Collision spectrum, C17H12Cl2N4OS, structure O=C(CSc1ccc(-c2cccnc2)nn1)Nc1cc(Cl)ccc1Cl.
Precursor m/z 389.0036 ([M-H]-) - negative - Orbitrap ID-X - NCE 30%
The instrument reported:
159.972	333
171.067	543
176.933	526
188.028	590
202.043	349
216.928	999
228.023	953
315.020	518
